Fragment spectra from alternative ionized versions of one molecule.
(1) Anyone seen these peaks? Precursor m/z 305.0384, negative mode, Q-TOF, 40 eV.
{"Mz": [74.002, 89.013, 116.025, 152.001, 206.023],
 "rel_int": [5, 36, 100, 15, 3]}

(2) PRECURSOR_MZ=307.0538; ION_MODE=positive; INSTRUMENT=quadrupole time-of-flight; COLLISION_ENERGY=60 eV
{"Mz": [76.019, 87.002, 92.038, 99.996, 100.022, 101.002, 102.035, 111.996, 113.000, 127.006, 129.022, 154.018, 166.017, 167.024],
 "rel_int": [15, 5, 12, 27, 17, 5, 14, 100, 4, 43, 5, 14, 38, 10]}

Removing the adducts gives 306.0457 from 305.0384 as [M-H]-; 306.0465 from 307.0538 as [M+H]+.
1. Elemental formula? C12H11ClN6S
2. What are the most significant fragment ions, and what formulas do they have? from the [M-H]- precursor, 152.001 C6H3ClN3-; 116.025 C6H2N3-
3. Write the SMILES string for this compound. Clc1ccc2nnc(CNc3nc(C4CC4)ns3)n2c1
